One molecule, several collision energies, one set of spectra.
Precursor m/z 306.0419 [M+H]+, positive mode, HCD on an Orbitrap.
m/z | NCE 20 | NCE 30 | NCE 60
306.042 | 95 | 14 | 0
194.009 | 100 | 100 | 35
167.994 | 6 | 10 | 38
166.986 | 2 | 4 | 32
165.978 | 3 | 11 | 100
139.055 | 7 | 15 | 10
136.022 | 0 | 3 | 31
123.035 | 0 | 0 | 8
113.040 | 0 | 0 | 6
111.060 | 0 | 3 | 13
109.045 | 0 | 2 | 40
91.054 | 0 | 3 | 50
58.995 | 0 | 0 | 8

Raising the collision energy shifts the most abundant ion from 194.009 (C9H8NS2+) to 165.978 (C7H4NS2+).
{"fragments": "194.009 C9H8NS2+, 167.994 C7H6NS2+, 166.986 C7H5NS2+, 165.978 C7H4NS2+, 139.055 C8H8FO+, 136.022 C7H6NS+, 111.060 C7H8F+, 109.045 C7H6F+", "formula": "C15H12FNOS2", "smiles": "O(CCSc1nc2ccccc2s1)c1ccccc1F"}
